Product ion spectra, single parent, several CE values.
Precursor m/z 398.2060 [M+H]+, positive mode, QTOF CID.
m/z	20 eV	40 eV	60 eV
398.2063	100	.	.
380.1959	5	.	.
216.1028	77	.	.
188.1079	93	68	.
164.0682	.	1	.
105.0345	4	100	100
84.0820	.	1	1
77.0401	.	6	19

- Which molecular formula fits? C20H26F3N3O2
- SMILES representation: CC1(C(=O)NCC2CCN(CC(F)(F)F)C2)CCCN1C(=O)c1ccccc1
